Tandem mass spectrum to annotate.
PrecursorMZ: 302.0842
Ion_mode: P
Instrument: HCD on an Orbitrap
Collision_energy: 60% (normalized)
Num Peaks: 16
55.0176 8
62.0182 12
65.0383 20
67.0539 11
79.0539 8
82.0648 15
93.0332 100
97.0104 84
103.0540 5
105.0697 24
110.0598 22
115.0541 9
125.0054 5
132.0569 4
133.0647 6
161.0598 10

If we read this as [M+H]+, the neutral should be 302.0842 - 1.0073 = 301.0769 Da.
Mass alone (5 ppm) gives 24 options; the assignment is C16H15NO3S, error -1.1 ppm, RDBE 10.
Fragment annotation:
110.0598 C6H8NO+, loss of C10H8O2S
105.0697 C8H9+, loss of C8H7NO3S
97.0104 C5H5S+, loss of C11H11NO3
93.0332 C6H5O+, loss of C10H11NO2S
65.0383 C5H5+, loss of C11H11NO3S
Cleaved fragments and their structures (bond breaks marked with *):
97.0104 *Cc1ccsc1
Pretty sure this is O=C(Cc1ccsc1)NCC(c1ccco1)c1ccco1 - formula checks out as C16H15NO3S.
